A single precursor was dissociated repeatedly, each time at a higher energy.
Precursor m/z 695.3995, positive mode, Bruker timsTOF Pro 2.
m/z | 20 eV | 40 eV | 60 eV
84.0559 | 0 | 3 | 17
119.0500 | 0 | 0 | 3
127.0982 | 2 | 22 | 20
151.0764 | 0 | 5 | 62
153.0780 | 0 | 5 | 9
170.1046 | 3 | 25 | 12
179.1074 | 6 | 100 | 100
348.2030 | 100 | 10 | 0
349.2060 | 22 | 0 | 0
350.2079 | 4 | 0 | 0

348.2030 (C17H26N5O3+) dominates at low energy and 179.1074 (C11H15O2+) at high energy.
State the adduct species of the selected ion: [2M+H]+
Write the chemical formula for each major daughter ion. 348.2030 C17H26N5O3+, 179.1074 C11H15O2+, 170.1046 C6H12N5O+, 151.0764 C9H11O2+, 127.0982 C5H11N4+, 84.0559 C3H6N3+
Q: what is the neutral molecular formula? C17H25N5O3
Molecular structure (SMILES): CCOc1ccc(C(C)NC(=O)NC(C)c2nncn2C)cc1OC
